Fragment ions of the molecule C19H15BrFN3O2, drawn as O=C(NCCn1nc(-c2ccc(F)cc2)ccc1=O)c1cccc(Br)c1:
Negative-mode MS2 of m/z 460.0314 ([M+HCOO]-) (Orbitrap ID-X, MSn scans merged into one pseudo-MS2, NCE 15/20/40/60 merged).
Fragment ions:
41.0031:252 44.9978:215 78.9188:41 189.0469:999 197.9559:54 414.0263:188
